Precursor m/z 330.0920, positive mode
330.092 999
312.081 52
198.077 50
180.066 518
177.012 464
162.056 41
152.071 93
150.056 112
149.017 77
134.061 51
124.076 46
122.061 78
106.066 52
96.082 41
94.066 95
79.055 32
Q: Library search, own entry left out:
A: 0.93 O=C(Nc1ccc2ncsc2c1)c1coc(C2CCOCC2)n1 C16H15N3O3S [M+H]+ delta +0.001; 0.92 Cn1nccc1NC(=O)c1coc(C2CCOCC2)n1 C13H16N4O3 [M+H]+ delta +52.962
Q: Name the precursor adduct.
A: [M+H]+
Q: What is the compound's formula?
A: C16H15N3O3S
Q: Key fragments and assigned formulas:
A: 180.066 C9H10NO3+, 177.012 C8H5N2OS+, 152.071 C8H10NO2+, 150.056 C8H8NO2+, 149.017 C7H5N2S+, 122.061 C7H8NO+, 106.066 C7H8N+, 94.066 C6H8N+
Q: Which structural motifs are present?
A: amide, benzene ring, thiazole
Q: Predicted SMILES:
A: O=C(Nc1ccc2scnc2c1)c1coc(C2CCOCC2)n1
Q: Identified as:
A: N-(1,3-benzothiazol-5-yl)-2-(oxan-4-yl)-1,3-oxazole-4-carboxamide
Q: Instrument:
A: Bruker timsTOF Pro 2
Q: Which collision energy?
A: stepped 20/40/60 eV
